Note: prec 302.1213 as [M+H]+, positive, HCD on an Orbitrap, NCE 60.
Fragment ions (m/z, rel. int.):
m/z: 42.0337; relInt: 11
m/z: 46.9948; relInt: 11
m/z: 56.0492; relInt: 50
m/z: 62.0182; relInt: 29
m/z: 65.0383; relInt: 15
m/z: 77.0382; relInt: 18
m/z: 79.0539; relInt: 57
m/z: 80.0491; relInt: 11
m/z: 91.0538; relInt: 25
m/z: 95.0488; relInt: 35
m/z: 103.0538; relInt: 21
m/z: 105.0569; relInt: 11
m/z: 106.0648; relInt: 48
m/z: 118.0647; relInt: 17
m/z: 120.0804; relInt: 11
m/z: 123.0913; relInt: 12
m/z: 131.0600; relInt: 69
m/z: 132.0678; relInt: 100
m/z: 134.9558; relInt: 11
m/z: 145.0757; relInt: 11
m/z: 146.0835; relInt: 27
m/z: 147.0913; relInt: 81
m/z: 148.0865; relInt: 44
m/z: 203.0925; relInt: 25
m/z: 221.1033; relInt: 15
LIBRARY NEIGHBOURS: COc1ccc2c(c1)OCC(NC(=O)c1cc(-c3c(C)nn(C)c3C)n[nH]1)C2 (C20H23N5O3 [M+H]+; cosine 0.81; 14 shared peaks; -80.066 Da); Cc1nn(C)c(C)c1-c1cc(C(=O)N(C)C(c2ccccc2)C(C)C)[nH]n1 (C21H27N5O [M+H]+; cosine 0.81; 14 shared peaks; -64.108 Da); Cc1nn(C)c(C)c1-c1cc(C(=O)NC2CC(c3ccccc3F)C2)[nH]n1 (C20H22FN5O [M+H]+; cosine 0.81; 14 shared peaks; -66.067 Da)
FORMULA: C12H14F3N5O
FRAGMENTS: 203.0925 C10H11N4O+; 80.0491 C5H6N+; 42.0337 C2H4N+
SMILES: Cc1nn(C)c(C)c1-c1cc(C(=O)NCC(F)(F)F)[nH]n1
